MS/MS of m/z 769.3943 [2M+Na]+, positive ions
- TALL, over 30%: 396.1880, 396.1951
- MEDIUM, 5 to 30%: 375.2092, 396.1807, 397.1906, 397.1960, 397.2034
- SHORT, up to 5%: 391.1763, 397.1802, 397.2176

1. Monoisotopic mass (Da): 373.2015
2. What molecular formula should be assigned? C21H23N7
3. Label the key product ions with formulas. 396.1880 C21H23N7Na+
4. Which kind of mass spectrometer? Bruker timsTOF Pro 2
5. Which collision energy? 20 eV
6. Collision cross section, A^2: 277.9
